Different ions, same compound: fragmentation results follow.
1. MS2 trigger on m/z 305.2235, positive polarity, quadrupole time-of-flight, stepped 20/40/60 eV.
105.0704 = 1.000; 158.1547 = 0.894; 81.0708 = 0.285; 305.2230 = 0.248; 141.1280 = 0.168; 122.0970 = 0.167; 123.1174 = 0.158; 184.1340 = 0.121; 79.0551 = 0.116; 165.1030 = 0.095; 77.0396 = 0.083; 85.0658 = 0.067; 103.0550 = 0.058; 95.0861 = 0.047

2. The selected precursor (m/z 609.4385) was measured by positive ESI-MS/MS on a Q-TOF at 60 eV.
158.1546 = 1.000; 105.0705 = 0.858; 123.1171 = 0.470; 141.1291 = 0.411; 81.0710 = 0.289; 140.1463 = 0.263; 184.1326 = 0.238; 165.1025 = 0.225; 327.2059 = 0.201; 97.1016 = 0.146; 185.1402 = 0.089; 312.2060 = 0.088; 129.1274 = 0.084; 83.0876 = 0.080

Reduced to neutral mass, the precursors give 304.2162 from 305.2235 as [M+H]+; 304.2156 from 609.4385 as [2M+H]+.
- Chemical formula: C18H28N2O2
- Can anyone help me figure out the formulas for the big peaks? from the [2M+H]+ precursor, 141.1291 C9H17O+, 140.1463 C9H18N+, 105.0705 C8H9+, 97.1016 C7H13+, 81.0710 C6H9+
- Top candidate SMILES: Cc1ccccc1CNC(=O)NCC1CCCOC1C(C)C
